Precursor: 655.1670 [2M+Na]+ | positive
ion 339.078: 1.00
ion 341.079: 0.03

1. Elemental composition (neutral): C16H16N2O3S
2. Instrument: Bruker timsTOF Pro 2
3. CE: 20/40/60 eV combined
4. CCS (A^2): 236.9
